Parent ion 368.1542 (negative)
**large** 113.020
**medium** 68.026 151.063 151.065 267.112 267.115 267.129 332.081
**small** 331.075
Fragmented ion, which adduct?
[M+HCOO]-
Possible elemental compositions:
C15H19F2N5O (+0.7 ppm), C17H23ClFN3 (-1.4 ppm), C15H27F2NS2 (+2.2 ppm), C14H23F2NO5 (+4.9 ppm), C16H28Cl2FN (-7.1 ppm); 28 CHNOPSFCl formulas within 10 ppm
Give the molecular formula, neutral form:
C15H19F2N5O
Number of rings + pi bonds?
8
Proper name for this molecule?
1-[1-(3,4-difluorophenyl)ethyl]-1-methyl-3-[3-(1H-1,2,4-triazol-1-yl)propyl]urea
Structure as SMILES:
CC(c1ccc(F)c(F)c1)N(C)C(=O)NCCCn1cncn1
Which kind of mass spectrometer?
Bruker timsTOF Pro 2
Which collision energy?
40 eV
CCS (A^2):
184.1
